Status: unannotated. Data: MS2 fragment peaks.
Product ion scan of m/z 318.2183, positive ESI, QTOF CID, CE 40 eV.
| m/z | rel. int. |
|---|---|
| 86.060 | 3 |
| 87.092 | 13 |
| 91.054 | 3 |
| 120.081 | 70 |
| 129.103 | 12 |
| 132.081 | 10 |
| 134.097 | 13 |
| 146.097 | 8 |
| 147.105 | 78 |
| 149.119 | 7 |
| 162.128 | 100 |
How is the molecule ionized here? [M+H]+
Determine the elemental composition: C18H27N3O2
Functional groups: amide; aniline nitrogen; benzene ring; piperazine
In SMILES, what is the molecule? CC(=O)N1CCN(C(=O)CNc2c(C)cccc2C(C)C)CC1
